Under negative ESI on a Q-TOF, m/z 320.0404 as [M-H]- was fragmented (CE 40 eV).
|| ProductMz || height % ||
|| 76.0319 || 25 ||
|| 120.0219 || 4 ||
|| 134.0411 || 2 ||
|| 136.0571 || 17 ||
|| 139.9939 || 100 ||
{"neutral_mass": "321.0471", "precursor_ion": "C15H11FNO4S-", "fragments": "139.9939 C6H4O2S-, 136.0571 C8H7FN-, 76.0319 C6H4-", "formula": "C15H12FNO4S", "rdbe": "10", "groups": "carboxylic acid, aniline nitrogen, sulfonamide, benzene ring, aryl fluoride", "smiles": "O=C(O)c1ccc(S(=O)(=O)N2CCc3ccc(F)cc32)cc1"}
